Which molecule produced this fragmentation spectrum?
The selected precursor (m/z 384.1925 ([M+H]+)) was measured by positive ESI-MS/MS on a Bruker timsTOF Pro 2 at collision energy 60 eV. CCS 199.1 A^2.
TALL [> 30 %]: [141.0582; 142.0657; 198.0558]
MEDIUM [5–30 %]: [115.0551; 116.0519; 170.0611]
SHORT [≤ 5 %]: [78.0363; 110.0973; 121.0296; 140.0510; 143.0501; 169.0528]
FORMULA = C21H25N3O4
GROUPS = ester, amide, methoxy, tertiary amine, benzene ring, pyridine, piperidine
SMILES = COC(=O)CN1CCCC(CNC(=O)c2ccc(Oc3cccnc3)cc2)C1
